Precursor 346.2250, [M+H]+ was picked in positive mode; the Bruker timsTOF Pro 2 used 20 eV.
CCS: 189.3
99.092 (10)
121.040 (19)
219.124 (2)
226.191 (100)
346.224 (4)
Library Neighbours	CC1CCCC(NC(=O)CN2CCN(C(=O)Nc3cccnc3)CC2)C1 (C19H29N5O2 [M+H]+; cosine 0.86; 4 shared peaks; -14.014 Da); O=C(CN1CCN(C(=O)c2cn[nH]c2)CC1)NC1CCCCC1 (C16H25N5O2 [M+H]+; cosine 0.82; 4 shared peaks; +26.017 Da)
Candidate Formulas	C15H28FN5O3 (+0.3 ppm), C16H32N3O3P (-1.2 ppm), C18H27N5O2 (+3.6 ppm), C13H28ClN9 (+6.1 ppm), C23H27N3 (-8.0 ppm); 17 CHNOPSFCl formulas within 10 ppm
Formula	C18H27N5O2
Precursor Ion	C18H28N5O2+
Fragments	226.191 C12H24N3O+, 121.040 C6H5N2O+, 99.092 C5H11N2+
Smiles	n1cccc(NC(=O)N2CCN(CC(=O)N3CCCCC3C)CC2)c1
